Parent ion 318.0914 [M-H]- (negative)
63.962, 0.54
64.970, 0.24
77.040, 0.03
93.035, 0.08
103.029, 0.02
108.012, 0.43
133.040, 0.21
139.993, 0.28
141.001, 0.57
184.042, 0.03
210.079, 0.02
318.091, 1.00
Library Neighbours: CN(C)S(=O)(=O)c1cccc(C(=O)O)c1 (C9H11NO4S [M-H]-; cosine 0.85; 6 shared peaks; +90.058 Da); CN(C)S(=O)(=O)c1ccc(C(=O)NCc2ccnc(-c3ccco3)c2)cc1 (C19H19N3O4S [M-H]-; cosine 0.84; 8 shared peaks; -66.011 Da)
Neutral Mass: 319.0991
Candidate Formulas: C13H19F2N3S2 (-0.5 ppm), C15H17N3O3S (-1.2 ppm), C15H14F5NO (-2.8 ppm), C11H20ClF2NO5 (-3.5 ppm); 31 CHNOPSFCl formulas within 5 ppm
Formula: C15H17N3O3S
Fragments: 141.001 C6H5O2S-, 133.040 C7H5N2O-, 108.012 C2H6NO2S-, 64.970 HO2S-, 63.962 O2S-
Smiles: CN(C)S(=O)(=O)c1ccc(C(=O)NCc2ccccn2)cc1
Instrument: Orbitrap ID-X, MSn scans merged into one pseudo-MS2
Collision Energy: merged NCE 20/40/45/60
